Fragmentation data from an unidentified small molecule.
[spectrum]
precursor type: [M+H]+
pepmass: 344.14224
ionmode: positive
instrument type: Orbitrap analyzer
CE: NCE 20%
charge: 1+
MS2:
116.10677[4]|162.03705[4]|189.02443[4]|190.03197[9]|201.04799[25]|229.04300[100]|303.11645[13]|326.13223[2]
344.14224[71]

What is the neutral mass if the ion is [M+H]+? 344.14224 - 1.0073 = 343.1350 Da.
Even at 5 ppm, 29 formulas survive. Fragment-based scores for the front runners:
C10H17N9O5 -0.9 ppm, 100%
C18H21N3O2S -1.4 ppm, 100%
C12H20F3N3O5 -1.6 ppm, 100%
On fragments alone C18H21N3O2S and C10H17N9O5 are a draw. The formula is C18H21N3O2S (-1.4 ppm, RDBE 10).
Going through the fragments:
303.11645 C16H19N2O2S+, loss of C2H3N
229.04300 C12H9N2OS+, loss of C6H13NO
201.04799 C11H9N2S+, loss of C7H13NO2
190.03197 C10H8NOS+, loss of C8H14N2O
189.02443 C10H7NOS+, loss of C8H15N2O
162.03705 C9H8NS+, loss of C9H14N2O2
116.10677 C6H14NO+, loss of C12H8N2OS
Which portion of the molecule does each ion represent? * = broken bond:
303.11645 *Sc1cn(CC(=O)N2CC(C)OC(C)C2)c2ccccc12
229.04300 *C(=O)Cn1cc(SCC#N)c2ccccc21
201.04799 *Cn1cc(SCC#N)c2ccccc21
190.03197 *Sc1cn(CC(*)=O)c2ccccc12
Hence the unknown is c12ccccc1c(SCC#N)cn2CC(=O)N1CC(C)OC(C)C1, corresponding to C18H21N3O2S.
